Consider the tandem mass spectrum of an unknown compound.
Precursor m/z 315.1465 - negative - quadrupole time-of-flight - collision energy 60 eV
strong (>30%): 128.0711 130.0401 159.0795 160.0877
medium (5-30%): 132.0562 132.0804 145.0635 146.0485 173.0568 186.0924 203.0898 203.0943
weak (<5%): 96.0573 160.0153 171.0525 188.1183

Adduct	[M-H]-
Neutral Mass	316.1535
Formula	C16H20N4O3
Smiles	OC(=O)C1(C)CCN(C(=O)c2c(C)nn3c(C)cc(C)nc23)C1
